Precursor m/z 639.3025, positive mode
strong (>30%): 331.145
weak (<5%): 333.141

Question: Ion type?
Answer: [2M+Na]+
Question: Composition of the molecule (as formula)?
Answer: C16H24N2O2S
Question: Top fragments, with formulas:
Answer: 331.145 C16H24N2NaO2S+
Question: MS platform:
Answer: Bruker timsTOF Pro 2
Question: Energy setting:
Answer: 40 eV
Question: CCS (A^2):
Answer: 244.3
